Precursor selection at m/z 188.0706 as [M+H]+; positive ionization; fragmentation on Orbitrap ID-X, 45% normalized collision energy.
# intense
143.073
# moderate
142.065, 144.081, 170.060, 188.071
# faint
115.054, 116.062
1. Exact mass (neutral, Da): 187.0633
2. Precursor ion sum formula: C11H10NO2+
3. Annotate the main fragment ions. 170.060 C11H8NO+, 143.073 C10H9N+, 142.065 C10H8N+
4. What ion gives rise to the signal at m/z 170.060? C11H8NO+
5. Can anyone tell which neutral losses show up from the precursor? H2O (water) to 170.060, CH2O2 (formic acid (or H2O + CO)) to 142.065
6. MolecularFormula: C11H9NO2
7. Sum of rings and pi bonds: 8
8. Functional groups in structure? carboxylic acid, benzene ring, pyridine
9. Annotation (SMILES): O=C(O)Cc1cncc2ccccc12
10. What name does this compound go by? 2-(isoquinolin-4-yl)acetic acid
